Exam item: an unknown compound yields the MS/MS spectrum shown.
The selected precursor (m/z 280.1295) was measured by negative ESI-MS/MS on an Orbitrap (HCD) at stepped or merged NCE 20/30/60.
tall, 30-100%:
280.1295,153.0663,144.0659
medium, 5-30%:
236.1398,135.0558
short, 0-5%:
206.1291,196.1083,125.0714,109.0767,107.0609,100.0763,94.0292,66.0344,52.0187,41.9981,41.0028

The [M-H]- assignment implies a neutral mass of 280.1295 + 1.0073 = 281.1368 Da.
Even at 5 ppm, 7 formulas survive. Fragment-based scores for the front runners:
C8H20ClN7O2 +0.3 ppm, 7%
C11H21F2N3OS -2.0 ppm, 57%
C14H20FN3S +2.1 ppm, 4%
C13H19N3O4 -2.8 ppm, 100%
C12H22F2NO2P +4.1 ppm, 4%
The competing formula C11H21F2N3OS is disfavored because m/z 236.1398, explained by C13H19N3O4 as C12H18N3O2-, is not a subformula ion of it.
Top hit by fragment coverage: C13H19N3O4 [-2.8 ppm, RDBE 6]
Main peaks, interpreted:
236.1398 C12H18N3O2-, loss of carbon dioxide (CO2)
144.0659 C6H10NO3-, loss of C7H8N2O
135.0558 C7H7N2O-, loss of C6H11NO3
107.0609 C6H7N2-, loss of C7H11NO4
Verdict: Cc1n[nH]c(C)c1CC(=O)N1CCOC(CC(=O)O)C1 (formula C13H19N3O4).
